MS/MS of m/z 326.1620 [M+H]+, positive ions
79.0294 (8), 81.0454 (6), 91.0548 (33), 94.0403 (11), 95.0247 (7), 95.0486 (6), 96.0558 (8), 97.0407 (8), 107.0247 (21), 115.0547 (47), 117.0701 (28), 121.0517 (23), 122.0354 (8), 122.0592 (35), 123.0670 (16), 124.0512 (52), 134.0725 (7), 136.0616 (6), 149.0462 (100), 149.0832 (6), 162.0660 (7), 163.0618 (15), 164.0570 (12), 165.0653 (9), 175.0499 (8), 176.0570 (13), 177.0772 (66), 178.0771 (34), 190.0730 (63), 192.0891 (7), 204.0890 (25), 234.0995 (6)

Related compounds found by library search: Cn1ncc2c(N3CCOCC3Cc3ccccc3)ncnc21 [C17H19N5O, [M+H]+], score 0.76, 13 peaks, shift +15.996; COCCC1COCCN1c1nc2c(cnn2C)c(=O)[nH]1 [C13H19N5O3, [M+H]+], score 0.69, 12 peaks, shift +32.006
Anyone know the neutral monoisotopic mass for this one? 325.1539
Identify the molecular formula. C17H19N5O2
Substructures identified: benzene ring, morpholine, pyrazole, pyrimidine
Molecular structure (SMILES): Cn1ncc2c(=O)[nH]c(N3CCOCC3Cc3ccccc3)nc21
What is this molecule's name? 6-[(3S)-3-benzylmorpholin-4-yl]-1-methyl-1H,4H,5H-pyrazolo[3,4-d]pyrimidin-4-one
Which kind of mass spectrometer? Bruker timsTOF Pro 2
Which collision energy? 60 eV
Collision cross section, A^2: 174.6
